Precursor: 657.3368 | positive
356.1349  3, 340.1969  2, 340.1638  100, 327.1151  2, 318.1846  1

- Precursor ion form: [2M+Na]+
- Molecular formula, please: C17H23N3O3
- Top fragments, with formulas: 340.1638 C17H23N3NaO3+
- Instrument: Bruker timsTOF Pro 2
- CE: 20 eV
- Collision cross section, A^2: 239.6
